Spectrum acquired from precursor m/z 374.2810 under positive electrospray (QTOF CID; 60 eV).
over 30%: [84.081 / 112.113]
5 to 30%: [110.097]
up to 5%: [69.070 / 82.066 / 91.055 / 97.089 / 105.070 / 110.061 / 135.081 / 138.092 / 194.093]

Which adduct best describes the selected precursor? [M+H]+. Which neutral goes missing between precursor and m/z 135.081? C13H25N3O. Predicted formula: C22H35N3O2. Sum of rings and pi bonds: 7. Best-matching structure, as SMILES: CCN1CCC(N2CCC(C(=O)NCc3ccc(COC)cc3)CC2)CC1.
